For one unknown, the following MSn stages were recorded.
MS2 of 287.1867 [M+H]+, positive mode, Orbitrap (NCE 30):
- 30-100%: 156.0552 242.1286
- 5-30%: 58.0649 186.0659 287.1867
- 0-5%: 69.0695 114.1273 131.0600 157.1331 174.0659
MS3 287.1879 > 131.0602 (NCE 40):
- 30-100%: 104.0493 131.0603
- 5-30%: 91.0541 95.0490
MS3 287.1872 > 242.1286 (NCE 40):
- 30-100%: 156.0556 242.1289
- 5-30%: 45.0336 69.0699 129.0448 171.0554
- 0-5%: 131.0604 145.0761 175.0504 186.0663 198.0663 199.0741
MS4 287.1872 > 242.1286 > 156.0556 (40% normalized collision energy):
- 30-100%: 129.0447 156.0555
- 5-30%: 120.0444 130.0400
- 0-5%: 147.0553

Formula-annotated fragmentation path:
C16H23N4O+ -(C8H16N2O)-> C8H7N2+
C16H23N4O+ -(C2H7N)-> C14H16N3O+ -(C5H10O)-> C9H6N3+
FORMULA	C16H22N4O
SMILES	c1ccc2c(C(=O)NC(CN(C)C)C(C)C)nncc2c1
